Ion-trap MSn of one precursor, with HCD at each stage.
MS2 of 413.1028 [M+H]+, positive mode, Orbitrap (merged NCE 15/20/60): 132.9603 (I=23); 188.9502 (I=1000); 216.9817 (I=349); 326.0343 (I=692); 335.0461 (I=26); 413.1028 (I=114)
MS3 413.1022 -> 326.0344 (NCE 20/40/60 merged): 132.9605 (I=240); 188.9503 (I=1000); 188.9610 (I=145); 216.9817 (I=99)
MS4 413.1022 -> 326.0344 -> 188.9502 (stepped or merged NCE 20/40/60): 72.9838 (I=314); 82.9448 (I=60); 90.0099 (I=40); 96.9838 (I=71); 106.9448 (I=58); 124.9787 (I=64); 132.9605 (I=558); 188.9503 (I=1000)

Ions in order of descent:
C19H23Cl2N2O4+ -(C4H9NO)-> C15H14Cl2NO3+ -(C8H11NO)-> C7H3Cl2O2+
Neutral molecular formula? C19H22Cl2N2O4. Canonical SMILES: CCOc1c(Cl)cc(C(=O)NCC(c2ccco2)N2CCOCC2)cc1Cl. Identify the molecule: 3,5-dichloro-4-ethoxy-N-[2-(furan-2-yl)-2-(morpholin-4-yl)ethyl]benzamide.
